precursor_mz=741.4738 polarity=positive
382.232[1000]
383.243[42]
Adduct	[2M+Na]+
Formula	C18H29N7O
Precursor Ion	C36H58N14NaO2+
Instrument	Bruker timsTOF Pro 2
Collision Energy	stepped 20/40/60 eV
